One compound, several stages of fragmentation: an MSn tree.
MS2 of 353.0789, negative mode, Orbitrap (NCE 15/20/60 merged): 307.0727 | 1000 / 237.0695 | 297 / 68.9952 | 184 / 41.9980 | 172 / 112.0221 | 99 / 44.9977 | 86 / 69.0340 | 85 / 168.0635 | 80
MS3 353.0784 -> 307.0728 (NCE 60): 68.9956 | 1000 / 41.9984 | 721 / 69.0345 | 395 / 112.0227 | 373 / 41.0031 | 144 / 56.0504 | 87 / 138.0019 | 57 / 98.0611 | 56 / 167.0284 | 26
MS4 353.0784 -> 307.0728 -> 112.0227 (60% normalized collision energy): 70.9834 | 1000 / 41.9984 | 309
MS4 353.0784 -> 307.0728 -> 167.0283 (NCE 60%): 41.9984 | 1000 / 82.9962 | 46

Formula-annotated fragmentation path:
C13H16F3N2O4S- -(CH2O2)-> C12H14F3N2O2S- -(C7H8F3NO2)-> C5H6NS-
C13H16F3N2O4S- -(CH2O2)-> C12H14F3N2O2S- -(C5H7F3O)-> C7H7N2OS-
ADDUCT	[M+HCOO]-
FORMULA	C12H15F3N2O2S
SMILES	C1CN(C(=O)Nc2cscc2C)CCC1(O)C(F)(F)F
